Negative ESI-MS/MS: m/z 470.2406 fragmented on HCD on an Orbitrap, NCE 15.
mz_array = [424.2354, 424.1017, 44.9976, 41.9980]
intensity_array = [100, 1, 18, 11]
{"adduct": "[M+HCOO]-", "neutral_mass": "425.2427", "formula": "C23H31N5O3", "precursor_ion": "C24H32N5O5-", "fragments": "424.2354 C23H30N5O3-; 41.9980 CNO-", "smiles": "COc1ccccc1CC(C)CC(=O)N1CCN(c2nnc(C)c(C)c2C(N)=O)CC1"}
